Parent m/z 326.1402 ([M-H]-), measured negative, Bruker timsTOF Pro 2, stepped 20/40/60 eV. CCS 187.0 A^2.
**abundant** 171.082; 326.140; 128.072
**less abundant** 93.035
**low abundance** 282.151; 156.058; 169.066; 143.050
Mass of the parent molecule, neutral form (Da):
327.1471
Deduce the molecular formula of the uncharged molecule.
C19H21NO4
Label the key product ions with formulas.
282.151 C18H20NO2-, 171.082 C12H11O-, 156.058 C11H8O-, 128.072 C6H10NO2-, 93.035 C6H5O-
Loss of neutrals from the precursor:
CO2 (carbon dioxide) to 282.151
Annotation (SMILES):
CC1(C(=O)O)CCN(C(=O)CCc2ccc(-c3ccccc3)o2)C1
